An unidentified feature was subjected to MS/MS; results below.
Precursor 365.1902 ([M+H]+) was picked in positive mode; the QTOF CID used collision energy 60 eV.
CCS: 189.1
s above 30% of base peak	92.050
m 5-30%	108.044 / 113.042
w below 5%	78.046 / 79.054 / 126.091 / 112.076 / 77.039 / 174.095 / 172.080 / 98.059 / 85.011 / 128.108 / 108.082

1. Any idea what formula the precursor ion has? C19H29N2O3S+
2. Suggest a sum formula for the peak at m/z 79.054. C6H7+
3. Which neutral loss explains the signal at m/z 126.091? C12H17NO2S
4. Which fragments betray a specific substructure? 77.039 = phenyl
5. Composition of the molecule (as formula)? C19H28N2O3S
6. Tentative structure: c1ccc(N=S2(=O)CCC3(CC2)CN(C(=O)C(C)CC)CCO3)cc1
